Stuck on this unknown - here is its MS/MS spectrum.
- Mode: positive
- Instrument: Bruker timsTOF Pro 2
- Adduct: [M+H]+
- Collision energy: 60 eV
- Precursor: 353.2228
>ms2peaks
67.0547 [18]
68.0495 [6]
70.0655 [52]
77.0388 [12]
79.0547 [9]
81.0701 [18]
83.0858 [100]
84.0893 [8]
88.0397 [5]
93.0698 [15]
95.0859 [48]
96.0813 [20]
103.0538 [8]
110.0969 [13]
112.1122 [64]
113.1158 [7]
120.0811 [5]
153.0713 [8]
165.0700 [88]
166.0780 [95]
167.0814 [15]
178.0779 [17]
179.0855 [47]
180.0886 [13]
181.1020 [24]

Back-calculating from [M+H]+, 353.2228 - 1.0073 yields a neutral mass of 352.2155 Da.
Note: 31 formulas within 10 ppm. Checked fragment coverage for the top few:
C22H28N2O2 +1.3 ppm, 97%
C12H26F2N8O2 +2.4 ppm, 70%
C15H25FN8O +5.6 ppm, 78%
C18H24N8 +8.9 ppm, 92%
C17H26F2N6 -9.0 ppm, 77%
Going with C22H28N2O2 here - most fragments fit it, +1.3 ppm off, RDBE 10.
Annotated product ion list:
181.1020 C14H13+, loss of C8H16N2O2
179.0855 C14H11+, loss of C8H18N2O2
166.0780 C13H10+, loss of C9H19N2O2
165.0700 C13H9+, loss of C9H20N2O2
112.1122 C7H14N+, loss of C15H15NO2
96.0813 C6H10N+, loss of C16H19NO2
95.0859 C7H11+, loss of C15H18N2O2
83.0858 C6H11+, loss of C16H18N2O2
70.0655 C4H8N+, loss of C18H21NO2
Structure: CC1(O)CCCN(C(=O)NCCc2cccc(-c3ccccc3)c2)CC1 (C22H28N2O2).
